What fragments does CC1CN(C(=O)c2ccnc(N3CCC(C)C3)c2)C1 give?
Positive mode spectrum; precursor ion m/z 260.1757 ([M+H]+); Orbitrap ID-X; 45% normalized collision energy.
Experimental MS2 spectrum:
**intense, above 30% of base peak** 218.129 260.176
**moderate, 5-30%** 145.039 162.066 162.115 204.113 216.113 258.160
